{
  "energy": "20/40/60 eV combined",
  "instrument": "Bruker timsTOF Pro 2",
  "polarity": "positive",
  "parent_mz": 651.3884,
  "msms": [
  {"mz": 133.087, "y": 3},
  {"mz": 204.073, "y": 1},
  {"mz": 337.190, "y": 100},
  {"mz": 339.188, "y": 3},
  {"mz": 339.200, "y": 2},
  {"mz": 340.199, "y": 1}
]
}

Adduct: [2M+Na]+
Formula: C19H26N2O2
